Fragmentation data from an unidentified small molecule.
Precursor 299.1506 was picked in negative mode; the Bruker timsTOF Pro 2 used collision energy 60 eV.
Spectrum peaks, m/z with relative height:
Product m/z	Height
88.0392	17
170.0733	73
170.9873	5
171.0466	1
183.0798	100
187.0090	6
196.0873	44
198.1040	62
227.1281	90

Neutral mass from [M-H]-: 299.1506 + 1.0073 = 300.1579 Da.
Within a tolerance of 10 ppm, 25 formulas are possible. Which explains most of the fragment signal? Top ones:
C8H24N6O4S -0.3 ppm, 97%
C16H20N4O2 -2.5 ppm, 97%
C9H17FN10O +2.6 ppm, 97%
C12H16N10 +6.4 ppm, 70%
Result: C16H20N4O2 (-2.5 ppm, RDBE 9). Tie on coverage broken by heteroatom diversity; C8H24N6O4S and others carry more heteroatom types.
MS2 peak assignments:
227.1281 C13H15N4-, loss of C3H4O2
198.1040 C12H12N3-, loss of C4H7NO2
196.0873 C12H10N3-, loss of C4H9NO2
170.0733 C10H8N3-, loss of C6H11NO2
88.0392 C3H6NO2-, loss of C13H13N3
What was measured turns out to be COCC(=O)N1CCC(c2cc(-c3ccncc3)[nH]n2)CC1, i.e. C16H20N4O2.
